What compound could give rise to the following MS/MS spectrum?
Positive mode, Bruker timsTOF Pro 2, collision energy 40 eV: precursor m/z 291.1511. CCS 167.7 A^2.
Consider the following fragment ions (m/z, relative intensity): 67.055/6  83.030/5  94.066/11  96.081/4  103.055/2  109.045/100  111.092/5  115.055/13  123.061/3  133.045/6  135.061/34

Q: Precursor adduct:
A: [M+H]+
Q: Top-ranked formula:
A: C16H19FN2O2
Q: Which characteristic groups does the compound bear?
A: amide, alcohol, nitrile, benzene ring, aryl fluoride
Q: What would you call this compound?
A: 1-cyano-N-[1-(4-fluorophenyl)-3-hydroxypropan-2-yl]cyclopentane-1-carboxamide
Q: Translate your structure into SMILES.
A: N#CC1(C(=O)NC(CO)Cc2ccc(F)cc2)CCCC1
